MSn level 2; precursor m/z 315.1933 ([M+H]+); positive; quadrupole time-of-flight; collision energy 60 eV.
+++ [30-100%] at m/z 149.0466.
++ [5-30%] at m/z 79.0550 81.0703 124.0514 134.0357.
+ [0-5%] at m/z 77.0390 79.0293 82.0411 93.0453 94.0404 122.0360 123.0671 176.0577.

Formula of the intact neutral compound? C16H22N6O. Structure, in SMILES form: Cn1ncc(C(=O)NC2CCCC(C3CC3)C2)c1-n1cnnc1.
